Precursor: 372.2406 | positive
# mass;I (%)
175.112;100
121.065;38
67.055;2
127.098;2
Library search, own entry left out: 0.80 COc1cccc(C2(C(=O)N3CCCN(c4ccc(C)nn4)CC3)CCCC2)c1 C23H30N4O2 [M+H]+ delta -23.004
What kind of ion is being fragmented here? [M+H]+
State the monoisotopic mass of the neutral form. 371.2321
Empirical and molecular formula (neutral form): C20H29N5O2
rdbe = 9
Substructures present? amide; methoxy; benzene ring
Canonical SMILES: COc1ccc(C2(NC(=O)C(C)n3nnnc3C(C)(C)C)CCCC2)cc1
Instrument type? Bruker timsTOF Pro 2
Which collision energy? 40 eV
CCS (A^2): 191.7
